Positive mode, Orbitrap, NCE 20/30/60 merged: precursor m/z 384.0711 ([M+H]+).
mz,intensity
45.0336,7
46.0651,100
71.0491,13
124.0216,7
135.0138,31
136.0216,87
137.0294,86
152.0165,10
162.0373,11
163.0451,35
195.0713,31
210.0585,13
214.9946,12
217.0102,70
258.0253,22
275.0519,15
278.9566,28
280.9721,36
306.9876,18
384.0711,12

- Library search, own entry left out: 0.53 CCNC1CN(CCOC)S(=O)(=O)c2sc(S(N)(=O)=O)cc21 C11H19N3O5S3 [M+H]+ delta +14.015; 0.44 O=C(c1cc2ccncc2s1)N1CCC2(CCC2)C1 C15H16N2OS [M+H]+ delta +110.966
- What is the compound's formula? C12H21N3O5S3
- Which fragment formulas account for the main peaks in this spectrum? 280.9721 C7H9N2O4S3+, 217.0102 C7H9N2O2S2+, 137.0294 C7H7NS+, 136.0216 C7H6NS+, 46.0651 C2H8N+
- So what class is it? Organoheterocyclic compounds / Thienothiazines
- Structure, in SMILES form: CCNC1CN(CCCOC)S(=O)(=O)c2sc(S(N)(=O)=O)cc21
- Which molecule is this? Brinzolamide
